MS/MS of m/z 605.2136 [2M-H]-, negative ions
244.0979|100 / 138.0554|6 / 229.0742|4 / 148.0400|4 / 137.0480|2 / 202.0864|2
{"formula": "C16H17NO5", "fragments": "244.0979 C14H14NO3-; 148.0400 C8H6NO2-; 138.0554 C7H8NO2-", "groups": "carboxylic acid; amide; benzene ring; furan", "smiles": "Cc1cc(C(=O)NCc2cccc(OCC(=O)O)c2)c(C)o1", "instrument": "Bruker timsTOF Pro 2", "collision_energy": "60 eV", "ccs": "234.3"}
